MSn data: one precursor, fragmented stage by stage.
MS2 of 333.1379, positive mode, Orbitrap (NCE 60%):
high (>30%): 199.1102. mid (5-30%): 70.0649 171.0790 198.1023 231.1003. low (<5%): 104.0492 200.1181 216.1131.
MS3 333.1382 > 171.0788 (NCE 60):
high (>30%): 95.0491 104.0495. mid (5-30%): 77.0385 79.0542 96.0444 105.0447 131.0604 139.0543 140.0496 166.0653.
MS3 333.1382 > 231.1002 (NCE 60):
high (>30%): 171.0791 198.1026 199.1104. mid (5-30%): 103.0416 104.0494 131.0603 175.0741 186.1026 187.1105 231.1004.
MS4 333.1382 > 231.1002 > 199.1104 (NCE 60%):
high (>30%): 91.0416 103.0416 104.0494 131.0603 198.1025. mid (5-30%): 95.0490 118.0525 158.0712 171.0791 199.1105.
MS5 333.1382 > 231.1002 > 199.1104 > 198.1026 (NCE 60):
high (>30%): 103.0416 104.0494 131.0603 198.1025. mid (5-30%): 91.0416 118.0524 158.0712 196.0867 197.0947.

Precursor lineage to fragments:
C16H21N4O2S+ -(C6H12NO2S)-> C10H9N3+
Give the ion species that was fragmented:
[M+H]+
Elemental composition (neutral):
C16H20N4O2S
Give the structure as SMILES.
O=S(=O)(c1cccc(-c2nnc3n2CCCC3)c1)N1CCCC1
